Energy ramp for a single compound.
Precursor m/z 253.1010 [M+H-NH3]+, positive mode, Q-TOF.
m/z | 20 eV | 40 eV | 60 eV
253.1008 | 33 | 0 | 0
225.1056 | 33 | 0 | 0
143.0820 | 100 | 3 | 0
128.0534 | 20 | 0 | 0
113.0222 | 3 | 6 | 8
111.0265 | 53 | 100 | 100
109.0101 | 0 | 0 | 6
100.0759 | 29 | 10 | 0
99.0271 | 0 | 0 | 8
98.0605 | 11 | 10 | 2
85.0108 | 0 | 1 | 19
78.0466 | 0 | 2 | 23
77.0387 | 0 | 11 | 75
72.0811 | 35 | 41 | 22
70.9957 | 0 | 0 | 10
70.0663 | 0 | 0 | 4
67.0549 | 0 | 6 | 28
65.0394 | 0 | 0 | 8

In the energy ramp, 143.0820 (C6H11N2O2+) starts as the base peak and 111.0265 (C6H7S+) ends as it.
1. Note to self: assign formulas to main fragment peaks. 225.1056 C11H17N2OS+; 143.0820 C6H11N2O2+; 128.0534 C6H10NS+; 111.0265 C6H7S+; 100.0759 C5H10NO+; 98.0605 C5H8NO+; 85.0108 C4H5S+; 72.0811 C4H10N+
2. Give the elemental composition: C12H19N3O2S
3. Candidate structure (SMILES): CC(C)(CNC(=O)NCCc1cccs1)C(N)=O
